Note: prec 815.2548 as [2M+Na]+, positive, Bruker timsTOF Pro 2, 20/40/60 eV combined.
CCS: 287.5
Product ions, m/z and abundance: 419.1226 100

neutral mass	396.1322
formula	C17H16F4N6O
